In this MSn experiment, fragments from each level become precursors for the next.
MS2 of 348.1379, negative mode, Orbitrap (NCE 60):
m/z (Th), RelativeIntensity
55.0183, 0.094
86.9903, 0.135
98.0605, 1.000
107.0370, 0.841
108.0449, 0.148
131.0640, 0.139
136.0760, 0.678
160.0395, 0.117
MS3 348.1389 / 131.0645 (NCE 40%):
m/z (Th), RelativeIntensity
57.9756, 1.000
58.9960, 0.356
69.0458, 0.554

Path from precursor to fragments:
C17H22N3O3S-, minus C12H11NO3 gives C5H11N2S-
Which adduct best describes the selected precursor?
[M-H]-
Candidate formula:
C17H23N3O3S
Structure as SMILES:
CCN=C1SC(C(=O)Nc2cccc(OCC)c2)CC(=O)N1CC
Q: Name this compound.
N-(3-ethoxyphenyl)-3-ethyl-2-(ethylimino)-4-oxo-1,3-thiazinane-6-carboxamide
